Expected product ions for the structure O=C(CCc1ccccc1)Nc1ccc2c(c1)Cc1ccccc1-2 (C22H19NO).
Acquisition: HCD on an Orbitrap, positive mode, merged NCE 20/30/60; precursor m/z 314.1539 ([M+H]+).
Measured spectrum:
s (above 30% of base peak): [91.0539; 105.0696; 182.0963; 314.1537]
m (5-30%): [165.0696; 167.0727; 179.0853; 180.0805; 181.0883]
w (below 5%): [79.0539; 103.0538; 133.0648]
